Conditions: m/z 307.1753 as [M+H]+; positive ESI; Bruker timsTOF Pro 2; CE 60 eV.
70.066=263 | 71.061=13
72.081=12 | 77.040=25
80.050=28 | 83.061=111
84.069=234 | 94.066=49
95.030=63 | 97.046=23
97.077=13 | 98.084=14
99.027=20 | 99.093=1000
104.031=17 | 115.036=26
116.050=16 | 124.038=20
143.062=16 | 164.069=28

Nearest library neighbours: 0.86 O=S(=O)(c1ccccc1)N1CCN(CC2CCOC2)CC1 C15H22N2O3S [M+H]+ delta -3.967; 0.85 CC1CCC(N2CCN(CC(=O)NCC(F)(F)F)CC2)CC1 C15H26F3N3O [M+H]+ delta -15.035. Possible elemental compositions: C9H23N8O2P (-0.4 ppm), C13H21F3N4O (+4.2 ppm), C11H26N6S2 (+6.5 ppm), C14H27ClN2O3 (-9.8 ppm); 18 CHNOPSFCl formulas within 10 ppm. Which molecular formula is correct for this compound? C13H21F3N4O. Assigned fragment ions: 99.093 C5H11N2+; 94.066 C6H8N+; 84.069 C4H8N2+; 83.061 C4H7N2+; 70.066 C4H8N+. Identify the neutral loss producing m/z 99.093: C8H11F3N2O. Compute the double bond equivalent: 4. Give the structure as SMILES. O=C(CN1CCNCC1)NCC12CNCC1(C(F)(F)F)C2.
